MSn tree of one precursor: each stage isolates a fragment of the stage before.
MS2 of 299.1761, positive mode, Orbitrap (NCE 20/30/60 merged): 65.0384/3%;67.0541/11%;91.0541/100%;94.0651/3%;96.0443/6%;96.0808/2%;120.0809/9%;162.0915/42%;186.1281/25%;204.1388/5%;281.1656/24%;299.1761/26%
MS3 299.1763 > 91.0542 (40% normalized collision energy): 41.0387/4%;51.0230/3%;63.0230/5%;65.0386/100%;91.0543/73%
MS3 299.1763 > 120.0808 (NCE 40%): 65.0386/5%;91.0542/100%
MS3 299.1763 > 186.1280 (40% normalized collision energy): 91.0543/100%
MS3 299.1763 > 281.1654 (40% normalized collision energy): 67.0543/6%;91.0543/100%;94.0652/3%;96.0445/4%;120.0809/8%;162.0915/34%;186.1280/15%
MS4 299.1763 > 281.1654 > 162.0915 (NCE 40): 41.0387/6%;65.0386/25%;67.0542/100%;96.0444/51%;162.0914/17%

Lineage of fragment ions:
C18H23N2O2+ -(C11H16N2O2)-> C7H7+
C18H23N2O2+ -(C10H13NO2)-> C8H10N+
C18H23N2O2+ -(C5H7NO2)-> C13H16N+
C18H23N2O2+ -(H2O)-> C18H21N2O+ -(C8H9N)-> C10H12NO+
Q: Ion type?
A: [M+H]+
Q: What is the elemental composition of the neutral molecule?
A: C18H22N2O2
Q: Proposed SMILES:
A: c1cccc(CN2CCC(O)(Cn3ccccc3=O)CC2)c1
